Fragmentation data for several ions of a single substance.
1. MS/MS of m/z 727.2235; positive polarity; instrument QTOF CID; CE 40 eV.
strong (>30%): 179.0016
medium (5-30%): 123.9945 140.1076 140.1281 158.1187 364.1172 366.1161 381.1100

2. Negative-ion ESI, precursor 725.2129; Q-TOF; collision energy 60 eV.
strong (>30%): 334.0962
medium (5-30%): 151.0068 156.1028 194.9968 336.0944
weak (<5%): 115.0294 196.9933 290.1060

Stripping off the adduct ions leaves 363.1081 from 727.2235 as [2M+H]+, 363.1101 from 725.2129 as [2M-H]-.
Question: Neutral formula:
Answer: C16H18ClN5O3
Question: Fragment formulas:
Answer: from the [2M-H]- precursor, 156.1028 C8H14NO2-
Question: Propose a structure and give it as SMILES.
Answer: O=C(O)CCC1CCCCN1C(=O)c1ccc(-n2cnnn2)cc1Cl
